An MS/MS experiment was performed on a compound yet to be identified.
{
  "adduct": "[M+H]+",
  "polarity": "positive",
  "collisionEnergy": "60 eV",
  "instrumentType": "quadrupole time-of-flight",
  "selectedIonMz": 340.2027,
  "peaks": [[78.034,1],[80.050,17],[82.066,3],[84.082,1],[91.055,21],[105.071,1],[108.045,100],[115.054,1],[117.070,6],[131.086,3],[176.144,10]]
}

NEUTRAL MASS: 339.1947
PRECURSOR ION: C20H26N3O2+
FRAGMENTS: 108.045 C6H6NO+; 91.055 C7H7+; 80.050 C5H6N+
DIAGNOSTIC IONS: 91.055 = benzyl/tropylium
FORMULA: C20H25N3O2
RDBE: 10
GROUPS: amide, benzene ring, piperidine
SMILES: Cn1cccc1C(=O)NCC(=O)N1CCC(Cc2ccccc2)CC1
NAME: N-[2-(4-benzylpiperidin-1-yl)-2-oxoethyl]-1-methyl-1H-pyrrole-2-carboxamide
